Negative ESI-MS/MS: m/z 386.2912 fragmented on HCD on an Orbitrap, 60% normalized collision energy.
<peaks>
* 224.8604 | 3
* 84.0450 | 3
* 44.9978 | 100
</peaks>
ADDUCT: [M+HCOO]-
NEUTRAL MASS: 341.2930
FORMULA: C20H39NO3
FRAGMENTS: 84.0450 C4H6NO-
RDBE: 2
CLASS: Lipids and lipid-like molecules > Sphingolipids > Ceramides
GROUPS: amide; alcohol; long alkyl chain
SMILES: CCCCCCCCCCCCCC=CC(O)C(CO)NC(C)=O
NAME: N-acetylsphingosine
